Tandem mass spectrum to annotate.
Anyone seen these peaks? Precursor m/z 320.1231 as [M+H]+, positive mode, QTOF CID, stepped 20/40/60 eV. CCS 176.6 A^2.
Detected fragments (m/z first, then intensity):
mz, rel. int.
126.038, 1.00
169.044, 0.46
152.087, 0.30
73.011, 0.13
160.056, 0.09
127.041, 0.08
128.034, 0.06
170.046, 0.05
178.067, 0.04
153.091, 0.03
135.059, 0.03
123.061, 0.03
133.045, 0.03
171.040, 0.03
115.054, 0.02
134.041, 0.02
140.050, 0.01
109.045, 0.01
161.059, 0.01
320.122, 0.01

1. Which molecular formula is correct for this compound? C16H18FN3OS
2. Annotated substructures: urea, benzene ring, thiazole, aryl fluoride
3. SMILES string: Cc1cnc(C(C)NC(=O)N2CCc3ccc(F)cc3C2)s1
